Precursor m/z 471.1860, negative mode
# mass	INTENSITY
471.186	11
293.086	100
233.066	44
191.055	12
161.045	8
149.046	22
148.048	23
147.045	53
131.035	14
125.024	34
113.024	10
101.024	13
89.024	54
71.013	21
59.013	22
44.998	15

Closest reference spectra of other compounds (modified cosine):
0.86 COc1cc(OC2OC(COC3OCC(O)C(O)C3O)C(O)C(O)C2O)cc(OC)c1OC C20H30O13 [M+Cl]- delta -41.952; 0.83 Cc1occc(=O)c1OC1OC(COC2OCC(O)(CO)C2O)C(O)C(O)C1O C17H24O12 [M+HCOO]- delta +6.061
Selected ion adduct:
[M-H]-
From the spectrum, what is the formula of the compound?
C22H32O11
Unsaturation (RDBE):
7
To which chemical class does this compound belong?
Organic oxygen compounds > Organooxygen compounds > Carbohydrates and carbohydrate conjugates
Molecular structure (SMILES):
CC(C)=CCc1cc(OC2OC(COC3OCC(O)(CO)C3O)C(O)C(O)C2O)ccc1O
Which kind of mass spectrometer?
Orbitrap ID-X
Energy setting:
NCE 20%
